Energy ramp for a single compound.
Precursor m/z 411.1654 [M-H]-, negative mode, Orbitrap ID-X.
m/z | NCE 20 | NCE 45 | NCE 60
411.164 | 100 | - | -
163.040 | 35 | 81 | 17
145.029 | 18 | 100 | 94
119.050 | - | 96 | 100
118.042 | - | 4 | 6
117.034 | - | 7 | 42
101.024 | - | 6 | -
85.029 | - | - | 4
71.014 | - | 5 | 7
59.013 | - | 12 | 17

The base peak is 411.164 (C20H27O9-) when the collision energy is low and 119.050 (C8H7O-) when it is high.
1. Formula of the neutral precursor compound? C20H28O9
2. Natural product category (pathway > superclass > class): Shikimates and Phenylpropanoids / Phenylpropanoids (C6-C3) / Cinnamic acids and derivatives
3. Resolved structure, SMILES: c1(O)ccc(C=CC(=O)OC(C)CC(C)OC2OC(CO)C(O)C(O)C2O)cc1
